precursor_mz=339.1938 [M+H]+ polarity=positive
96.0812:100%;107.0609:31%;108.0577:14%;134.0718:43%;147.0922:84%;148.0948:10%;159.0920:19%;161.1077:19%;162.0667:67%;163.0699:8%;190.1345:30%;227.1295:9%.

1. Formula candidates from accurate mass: C18H22N6O (+3.0 ppm), C12H24F2N6O3 (-3.8 ppm), C22H26O3 (-4.9 ppm), C23H24F2 (+5.7 ppm), C16H32FO2PS (+6.1 ppm); 34 CHNOPSFCl formulas within 10 ppm
2. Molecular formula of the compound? C18H22N6O
3. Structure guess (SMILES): Cn1cc(-c2cc(CN3CCC(CNc4ccccn4)C3)on2)cn1
4. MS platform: Bruker timsTOF Pro 2
5. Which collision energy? 40 eV
6. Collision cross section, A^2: 181.8
